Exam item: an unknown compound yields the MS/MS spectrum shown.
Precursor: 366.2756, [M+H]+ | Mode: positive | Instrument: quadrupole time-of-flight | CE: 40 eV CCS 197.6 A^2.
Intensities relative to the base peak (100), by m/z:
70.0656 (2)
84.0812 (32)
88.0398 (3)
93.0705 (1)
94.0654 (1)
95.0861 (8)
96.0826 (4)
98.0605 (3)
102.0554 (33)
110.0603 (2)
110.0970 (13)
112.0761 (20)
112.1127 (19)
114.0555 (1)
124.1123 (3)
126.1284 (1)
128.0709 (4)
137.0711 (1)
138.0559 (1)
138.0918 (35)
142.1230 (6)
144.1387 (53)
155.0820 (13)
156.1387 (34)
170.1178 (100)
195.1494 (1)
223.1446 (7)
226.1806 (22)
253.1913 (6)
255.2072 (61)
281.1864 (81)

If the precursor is [M+H]+, then M = 366.2756 - 1.0073 = 365.2683 Da.
Formula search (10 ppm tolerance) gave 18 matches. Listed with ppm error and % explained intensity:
C20H35N3O3 +1.3 ppm, 99%
C14H36N7O2P +4.1 ppm, 87%
C13H32FN9O2 +5.5 ppm, 88%
Fragments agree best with C20H35N3O3, which has 5 rings plus double bonds and a +1.3 ppm error.
How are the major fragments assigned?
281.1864 C15H25N2O3+, loss of C5H11N
255.2072 C14H27N2O2+, loss of C6H9NO
170.1178 C9H16NO2+, loss of C11H20N2O
156.1387 C9H18NO+, loss of C11H18N2O2
144.1387 C8H18NO+, loss of C12H18N2O2
138.0918 C8H12NO+, loss of C12H24N2O2
84.0812 C5H10N+, loss of C15H26N2O3; tetrahydropyridinium (piperidine type)
Candidate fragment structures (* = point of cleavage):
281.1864 *C(=O)N1CCCC(C(=O)N2CCCC(COC)CC2)C1
255.2072 *N1CCCC(C(=O)N2CCCC(COC)CC2)C1
170.1178 *C(=O)N1CCCC(COC)CC1
144.1387 *N1CCCC(COC)CC1
Compound: N-cyclopentyl-3-[4-(methoxymethyl)azepane-1-carbonyl]piperidine-1-carboxamide. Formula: C20H35N3O3. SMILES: COCC1CCCN(C(=O)C2CCCN(C(=O)NC3CCCC3)C2)CC1.
